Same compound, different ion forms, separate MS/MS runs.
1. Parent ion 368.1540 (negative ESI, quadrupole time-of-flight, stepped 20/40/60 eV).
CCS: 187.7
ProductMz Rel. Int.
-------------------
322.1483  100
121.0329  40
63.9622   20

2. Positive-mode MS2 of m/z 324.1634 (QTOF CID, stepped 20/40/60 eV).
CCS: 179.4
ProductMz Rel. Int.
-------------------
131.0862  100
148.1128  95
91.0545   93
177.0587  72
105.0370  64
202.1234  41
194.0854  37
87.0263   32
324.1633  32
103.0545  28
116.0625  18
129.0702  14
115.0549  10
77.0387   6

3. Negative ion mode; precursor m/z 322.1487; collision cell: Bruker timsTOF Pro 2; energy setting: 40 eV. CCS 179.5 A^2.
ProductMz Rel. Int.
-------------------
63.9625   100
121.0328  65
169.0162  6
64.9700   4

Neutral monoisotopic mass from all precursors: 323.1558 from 368.1540 as [M+HCOO]-; 323.1561 from 324.1634 as [M+H]+; 323.1560 from 322.1487 as [M-H]-.
- Which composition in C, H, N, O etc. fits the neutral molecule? C17H25NO3S
- MS2 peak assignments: from the [M+HCOO]- precursor, 322.1483 C17H24NO3S-; 121.0329 C4H9O2S-; 63.9622 O2S-
- Write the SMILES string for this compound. CC(C)CS(=O)(=O)CCC(=O)NCC1(c2ccccc2)CC1
